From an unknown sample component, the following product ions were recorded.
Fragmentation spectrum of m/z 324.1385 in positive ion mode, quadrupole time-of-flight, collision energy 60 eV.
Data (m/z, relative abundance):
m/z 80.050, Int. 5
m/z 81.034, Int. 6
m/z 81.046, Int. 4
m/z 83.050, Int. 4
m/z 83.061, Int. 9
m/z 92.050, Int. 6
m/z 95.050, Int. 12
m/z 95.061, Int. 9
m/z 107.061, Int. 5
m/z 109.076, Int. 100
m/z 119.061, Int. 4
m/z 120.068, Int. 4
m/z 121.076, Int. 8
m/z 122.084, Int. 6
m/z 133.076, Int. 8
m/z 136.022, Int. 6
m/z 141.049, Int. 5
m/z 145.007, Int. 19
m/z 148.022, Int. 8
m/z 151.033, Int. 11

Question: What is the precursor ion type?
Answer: [M+H]+
Question: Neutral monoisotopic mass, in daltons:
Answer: 323.1304
Question: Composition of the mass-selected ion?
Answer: C15H22N3O3S+
Question: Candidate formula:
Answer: C15H21N3O3S
Question: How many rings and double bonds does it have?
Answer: 7
Question: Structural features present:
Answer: sulfonamide, furan, pyrazole
Question: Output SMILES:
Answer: Cn1cc(S(=O)(=O)NCCc2ccco2)c(C2CCCC2)n1
